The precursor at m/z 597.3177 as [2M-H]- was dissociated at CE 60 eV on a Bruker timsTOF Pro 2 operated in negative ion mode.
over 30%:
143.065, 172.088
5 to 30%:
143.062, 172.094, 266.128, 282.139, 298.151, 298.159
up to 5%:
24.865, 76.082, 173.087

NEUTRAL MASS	299.1634
FORMULA	C17H21N3O2
SMILES	COC1(CC(=O)N2CC(c3nc4ccccc4[nH]3)C2)CCC1
